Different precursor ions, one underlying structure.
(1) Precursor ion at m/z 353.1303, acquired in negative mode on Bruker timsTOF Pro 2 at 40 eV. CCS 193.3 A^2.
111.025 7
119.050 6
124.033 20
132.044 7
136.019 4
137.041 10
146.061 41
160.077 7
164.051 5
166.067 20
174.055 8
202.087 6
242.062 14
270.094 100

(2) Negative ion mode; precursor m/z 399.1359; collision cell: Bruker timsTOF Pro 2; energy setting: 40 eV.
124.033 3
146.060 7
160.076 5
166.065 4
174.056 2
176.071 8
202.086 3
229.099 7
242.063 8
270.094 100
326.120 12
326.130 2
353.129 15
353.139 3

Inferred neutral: 354.1376 from 353.1303 as [M-H]-, 354.1377 from 399.1359 as [M+HCOO]-
{"formula": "C20H19FN2O3", "fragments": "from the [M-H]- precursor, 270.094 C16H13FNO2-, 242.062 C14H9FNO2-, 166.067 C9H9FNO-, 146.061 C9H8NO-, 124.033 C7H5FO-", "smiles": "O=C(NC1CC1)c1ccc(C(=O)N2CCOc3ccc(F)cc3C2)cc1"}
